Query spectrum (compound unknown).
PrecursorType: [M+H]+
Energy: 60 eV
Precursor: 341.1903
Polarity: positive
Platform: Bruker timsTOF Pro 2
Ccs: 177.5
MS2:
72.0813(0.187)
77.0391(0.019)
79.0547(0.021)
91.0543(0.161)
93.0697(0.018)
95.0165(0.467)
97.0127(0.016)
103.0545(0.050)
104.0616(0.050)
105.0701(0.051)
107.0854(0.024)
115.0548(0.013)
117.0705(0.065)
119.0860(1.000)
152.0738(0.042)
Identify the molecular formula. C17H28N2O3S
Output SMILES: C(c1cc(C)cc(C)c1)C(C)NC(=O)N(C)C(C)CS(C)(=O)=O
